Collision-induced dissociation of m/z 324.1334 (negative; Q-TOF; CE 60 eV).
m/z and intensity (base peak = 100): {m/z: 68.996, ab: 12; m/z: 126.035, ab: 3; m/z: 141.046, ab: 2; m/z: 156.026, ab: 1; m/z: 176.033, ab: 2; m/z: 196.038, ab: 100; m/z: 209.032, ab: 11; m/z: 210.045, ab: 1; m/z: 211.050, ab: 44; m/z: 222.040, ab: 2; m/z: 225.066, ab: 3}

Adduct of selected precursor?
[M-H]-
Possible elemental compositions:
C16H18F3N3O (+1.5 ppm), C13H19F4N3O2 (-2.0 ppm), C14H23N5S2 (+3.7 ppm), C13H25ClFN3OS (+4.9 ppm), C11H25ClN5O2P (-8.5 ppm); 37 CHNOPSFCl formulas within 10 ppm
So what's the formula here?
C16H18F3N3O
Can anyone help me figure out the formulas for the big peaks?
211.050 C10H6F3N2-, 209.032 C10H4F3N2-, 196.038 C10H5F3N-, 126.035 C9H4N-, 68.996 CF3-
2D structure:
CC(C)(C)NC(=O)CNc1cc(C(F)(F)F)nc2ccccc12
